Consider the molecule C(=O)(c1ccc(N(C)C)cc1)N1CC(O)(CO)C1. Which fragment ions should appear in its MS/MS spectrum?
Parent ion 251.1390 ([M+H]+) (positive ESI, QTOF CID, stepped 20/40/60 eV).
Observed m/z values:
m/z = 148.076, 251.140, 77.040, 105.058, 120.081, 91.055
int = 100, 49, 10, 9, 9, 6
